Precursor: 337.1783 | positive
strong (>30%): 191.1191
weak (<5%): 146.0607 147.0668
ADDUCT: [M+H]+
FORMULA: C18H20N6O
PRECURSOR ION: C18H21N6O+
FRAGMENTS: 191.1191 C11H15N2O+
RDBE: 12
SMILES: CN(C)C(=O)Cc1ccc(NCc2nnnn2-c2ccccc2)cc1
INSTRUMENT: Bruker timsTOF Pro 2
COLLISION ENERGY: 20 eV
CCS: 183.1
